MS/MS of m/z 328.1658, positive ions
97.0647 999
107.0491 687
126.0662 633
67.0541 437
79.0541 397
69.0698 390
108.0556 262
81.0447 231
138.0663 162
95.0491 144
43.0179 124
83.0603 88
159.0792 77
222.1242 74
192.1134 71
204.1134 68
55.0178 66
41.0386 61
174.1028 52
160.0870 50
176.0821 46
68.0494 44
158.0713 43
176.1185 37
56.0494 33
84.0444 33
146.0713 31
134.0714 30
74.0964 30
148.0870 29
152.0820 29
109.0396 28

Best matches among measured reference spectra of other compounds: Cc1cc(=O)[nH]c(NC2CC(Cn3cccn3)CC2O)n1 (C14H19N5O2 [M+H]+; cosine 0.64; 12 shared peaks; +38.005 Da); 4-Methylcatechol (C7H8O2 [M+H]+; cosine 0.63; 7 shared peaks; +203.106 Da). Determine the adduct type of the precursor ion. [M+H]+. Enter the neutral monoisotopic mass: 327.1583. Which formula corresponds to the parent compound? C18H21N3O3. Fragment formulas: 126.0662 C5H8N3O+; 108.0556 C5H6N3+; 107.0491 C7H7O+; 97.0647 C6H9O+; 81.0447 C4H5N2+; 79.0541 C6H7+; 69.0698 C5H9+; 67.0541 C5H7+. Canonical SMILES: OCc1ccnc(N2Cc3ccccc3OC3(CCOCC3)C2)n1. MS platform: Orbitrap ID-X. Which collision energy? NCE 60%.
